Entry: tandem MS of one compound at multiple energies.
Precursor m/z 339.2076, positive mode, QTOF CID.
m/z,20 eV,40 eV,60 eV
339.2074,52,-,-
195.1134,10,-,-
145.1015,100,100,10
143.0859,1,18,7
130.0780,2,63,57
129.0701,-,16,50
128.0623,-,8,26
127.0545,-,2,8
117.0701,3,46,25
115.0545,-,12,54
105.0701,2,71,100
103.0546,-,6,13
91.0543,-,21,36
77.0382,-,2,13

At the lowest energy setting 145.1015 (C11H13+) is the base peak; at the highest, 105.0701 (C8H9+) is.
1. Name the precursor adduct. [M+H]+
2. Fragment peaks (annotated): 195.1134 C10H15N2O2+; 145.1015 C11H13+; 143.0859 C11H11+; 130.0780 C10H10+; 129.0701 C10H9+; 128.0623 C10H8+; 117.0701 C9H9+; 115.0545 C9H7+
3. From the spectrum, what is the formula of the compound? C21H26N2O2
4. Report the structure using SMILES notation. Cc1ccccc1C1CC(NCc2ccnc(OC3CCOC3)c2)C1
5. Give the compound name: 3-(2-methylphenyl)-N-{[2-(oxolan-3-yloxy)pyridin-4-yl]methyl}cyclobutan-1-amine
